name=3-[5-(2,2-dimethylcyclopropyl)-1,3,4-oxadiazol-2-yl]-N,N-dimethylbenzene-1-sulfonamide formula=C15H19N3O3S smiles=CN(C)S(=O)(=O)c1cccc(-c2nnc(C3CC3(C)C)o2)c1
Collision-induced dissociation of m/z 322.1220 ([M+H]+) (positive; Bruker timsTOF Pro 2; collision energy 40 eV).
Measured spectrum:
Moderate [5–30 %]: m/z 117.0466,118.0531 [C7H6N2+],121.0293,143.0610 [C9H7N2+],159.0559 [C9H7N2O+],171.1050,197.0714 [C12H9N2O+],198.0798 [C12H10N2O+],213.1029 [C13H13N2O+],226.0654 [C9H12N3O2S+],322.1224 [C15H20N3O3S+]
Major [> 30 %]: m/z 97.0659,105.0345,168.9962,212.0387,214.1108 [C13H14N2O+]
Ion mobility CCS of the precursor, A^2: 181.7
